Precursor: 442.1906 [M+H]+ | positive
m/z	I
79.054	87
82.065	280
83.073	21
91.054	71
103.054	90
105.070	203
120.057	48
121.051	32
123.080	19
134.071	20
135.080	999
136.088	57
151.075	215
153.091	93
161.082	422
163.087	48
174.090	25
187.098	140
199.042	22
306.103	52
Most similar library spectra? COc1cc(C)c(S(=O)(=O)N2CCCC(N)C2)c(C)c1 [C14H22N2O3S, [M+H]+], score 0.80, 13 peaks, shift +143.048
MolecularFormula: C22H27N5O3S
Exercise: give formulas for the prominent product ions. 161.082 C8H9N4+, 135.080 C9H11O+, 82.065 C5H8N+
Product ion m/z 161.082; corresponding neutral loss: C14H19NO3S
Suggested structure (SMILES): COc1cc(C)c(S(=O)(=O)N2CCC(c3nnc4ccc(C5CC5)nn34)CC2)cc1C
Instrument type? Orbitrap ID-X
Which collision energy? NCE 60%
